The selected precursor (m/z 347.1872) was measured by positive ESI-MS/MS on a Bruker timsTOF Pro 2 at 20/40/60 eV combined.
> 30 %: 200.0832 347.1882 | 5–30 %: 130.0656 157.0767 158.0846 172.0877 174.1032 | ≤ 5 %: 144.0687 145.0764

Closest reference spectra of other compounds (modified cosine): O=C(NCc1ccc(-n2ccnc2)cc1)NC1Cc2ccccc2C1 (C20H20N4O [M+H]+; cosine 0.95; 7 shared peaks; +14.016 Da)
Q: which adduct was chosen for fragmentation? [M+H]+
Candidate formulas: C21H22N4O (+1.6 ppm), C17H27FO6 (+2.2 ppm), C13H26F4N4S (-4.4 ppm), C14H27N4O4P (+8.5 ppm), C15H26F4O4 (+9.2 ppm); 45 CHNOPSFCl formulas within 10 ppm
Molecular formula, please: C21H22N4O
Can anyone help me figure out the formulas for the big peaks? 200.0832 C11H10N3O+, 174.1032 C10H12N3+, 172.0877 C10H10N3+, 158.0846 C10H10N2+, 157.0767 C10H9N2+, 145.0764 C9H9N2+, 144.0687 C9H8N2+, 130.0656 C9H8N+
Structural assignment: O=C(NCc1ccc(-n2ccnc2)cc1)NCC1CCc2ccccc21
